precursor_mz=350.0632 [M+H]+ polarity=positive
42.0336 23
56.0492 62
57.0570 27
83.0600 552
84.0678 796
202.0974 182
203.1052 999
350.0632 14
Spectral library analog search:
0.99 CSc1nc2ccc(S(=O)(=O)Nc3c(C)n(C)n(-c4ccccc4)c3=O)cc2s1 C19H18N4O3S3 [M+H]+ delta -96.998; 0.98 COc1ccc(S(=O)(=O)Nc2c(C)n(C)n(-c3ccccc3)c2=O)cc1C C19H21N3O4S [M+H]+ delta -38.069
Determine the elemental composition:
C15H15N3O3S2
What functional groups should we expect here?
sulfonamide, benzene ring, thiophene, pyrazole
Q: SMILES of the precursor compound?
Cc1c(NS(=O)(=O)c2cccs2)c(=O)n(-c2ccccc2)n1C
Which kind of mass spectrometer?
Orbitrap ID-X
CE:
30% (normalized)
